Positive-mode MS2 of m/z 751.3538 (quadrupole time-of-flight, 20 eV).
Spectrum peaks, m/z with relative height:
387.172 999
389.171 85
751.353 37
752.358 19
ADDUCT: [2M+Na]+
FORMULA: C19H28N2O3S
